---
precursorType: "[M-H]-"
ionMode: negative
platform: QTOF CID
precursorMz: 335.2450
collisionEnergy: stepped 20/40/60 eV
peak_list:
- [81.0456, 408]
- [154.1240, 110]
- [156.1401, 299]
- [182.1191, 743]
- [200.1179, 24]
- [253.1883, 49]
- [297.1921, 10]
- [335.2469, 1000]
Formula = C18H32N4O2
Smiles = Cc1nccn1CC(C)CNC(=O)NC(C)(CO)C1CCCCC1
